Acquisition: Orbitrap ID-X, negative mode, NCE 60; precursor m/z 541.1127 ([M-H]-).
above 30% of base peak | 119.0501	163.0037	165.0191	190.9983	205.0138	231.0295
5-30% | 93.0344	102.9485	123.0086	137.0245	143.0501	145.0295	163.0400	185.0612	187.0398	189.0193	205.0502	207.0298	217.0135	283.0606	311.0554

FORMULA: C30H22O10
SMILES: O=C1CC(c2ccc(O)cc2)Oc2cc(O)c(-c3c(O)cc(O)c4c3OC(c3ccc(O)cc3)CC4=O)c(O)c21
NAME: Rhusflavone
